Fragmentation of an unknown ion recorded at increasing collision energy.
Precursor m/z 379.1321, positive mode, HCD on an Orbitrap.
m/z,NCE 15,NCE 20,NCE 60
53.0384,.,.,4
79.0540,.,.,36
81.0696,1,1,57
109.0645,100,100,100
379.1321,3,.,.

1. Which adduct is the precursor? [M+H]+
2. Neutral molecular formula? C18H22N2O5S
3. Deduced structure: CC1=C(C(=O)N2CCN(S(=O)(=O)c3ccc(C(=O)O)cc3)CC2)CCC1
